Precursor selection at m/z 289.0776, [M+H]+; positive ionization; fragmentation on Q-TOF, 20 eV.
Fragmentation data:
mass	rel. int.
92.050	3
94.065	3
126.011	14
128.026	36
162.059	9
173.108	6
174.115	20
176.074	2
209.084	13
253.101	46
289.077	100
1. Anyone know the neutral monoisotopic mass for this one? 288.0699
2. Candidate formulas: C7H14F2N4O4S (-0.2 ppm), C12H17ClN2O2S (+1.4 ppm), C12H14ClFN2O3 (+9.1 ppm); 51 CHNOPSFCl formulas within 10 ppm
3. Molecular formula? C12H17ClN2O2S
4. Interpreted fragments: 253.101 C12H17N2O2S+; 174.115 C11H14N2+; 128.026 C6H7ClN+
5. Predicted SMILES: CS(=O)(=O)C1CCCN(Cc2cnccc2Cl)C1
6. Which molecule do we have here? 4-chloro-3-[(3-methanesulfonylpiperidin-1-yl)methyl]pyridine
